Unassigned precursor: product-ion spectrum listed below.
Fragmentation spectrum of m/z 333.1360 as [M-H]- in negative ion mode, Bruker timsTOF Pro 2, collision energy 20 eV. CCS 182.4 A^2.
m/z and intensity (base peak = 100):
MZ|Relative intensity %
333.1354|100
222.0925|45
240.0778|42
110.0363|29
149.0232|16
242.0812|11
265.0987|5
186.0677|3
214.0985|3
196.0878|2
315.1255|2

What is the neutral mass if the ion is [M-H]-? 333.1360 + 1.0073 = 334.1433 Da.
Of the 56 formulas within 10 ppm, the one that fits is C19H18N4O2 (+0.9 ppm, RDBE 13).
The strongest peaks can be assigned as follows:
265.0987 C16H13N2O2-, loss of C3H4N2
242.0812 C12H10N4O2-, loss of C7H7
240.0778 C13H10N3O2-, loss of C6H7N
222.0925 C15H12NO-, loss of C4H5N3O
149.0232 C6H3N3O2-, loss of C13H14N
110.0363 C4H4N3O-, loss of C15H13NO
In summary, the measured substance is O=C(NC(Cc1ccccc1)C(=O)Nc1ccccc1)c1cc[nH]n1, of composition C19H18N4O2.
